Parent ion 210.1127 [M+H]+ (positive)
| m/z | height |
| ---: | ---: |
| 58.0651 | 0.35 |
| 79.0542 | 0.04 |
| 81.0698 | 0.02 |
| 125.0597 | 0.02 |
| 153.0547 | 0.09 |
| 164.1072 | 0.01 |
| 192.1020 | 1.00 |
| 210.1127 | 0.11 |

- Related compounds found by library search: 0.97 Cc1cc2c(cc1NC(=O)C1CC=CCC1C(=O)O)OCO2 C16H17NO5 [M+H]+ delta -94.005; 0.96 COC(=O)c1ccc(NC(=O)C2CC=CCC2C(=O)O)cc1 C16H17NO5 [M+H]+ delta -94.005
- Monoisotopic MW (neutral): 209.1052
- Candidate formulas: C11H15NO3 (+1.1 ppm), C9H17F2NS (+2.1 ppm), C8H16FNO4 (-4.4 ppm)
- Determine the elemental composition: C11H15NO3
- Top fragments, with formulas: 192.1020 C11H14NO2+; 153.0547 C8H9O3+; 79.0542 C6H7+; 58.0651 C3H8N+
- Structure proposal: C1=CCC(C(=O)O)C(C(=O)NC2CC2)C1
- Instrument: Orbitrap ID-X
- Energy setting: 15% (normalized)
